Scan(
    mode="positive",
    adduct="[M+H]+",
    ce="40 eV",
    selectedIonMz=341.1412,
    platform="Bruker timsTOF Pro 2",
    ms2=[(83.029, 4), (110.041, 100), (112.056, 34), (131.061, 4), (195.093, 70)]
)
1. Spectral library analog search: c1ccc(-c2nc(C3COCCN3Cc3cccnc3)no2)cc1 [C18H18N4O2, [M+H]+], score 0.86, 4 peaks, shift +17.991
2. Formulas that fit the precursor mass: C11H22F5N2O2P (+0.1 ppm), C18H17FN4O2 (+1.1 ppm), C12H23Cl2FN6 (-1.8 ppm), C13H18ClFN8 (+3.6 ppm), C18H20N4OS (-5.5 ppm); 59 CHNOPSFCl formulas within 10 ppm
3. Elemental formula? C18H17FN4O2
4. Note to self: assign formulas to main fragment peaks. 195.093 C10H12FN2O+; 112.056 C6H7FN+; 110.041 C6H5FN+
5. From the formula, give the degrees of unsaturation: 12
6. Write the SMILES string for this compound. Fc1cncc(CN2CCOCC2c2nc(-c3ccccc3)no2)c1
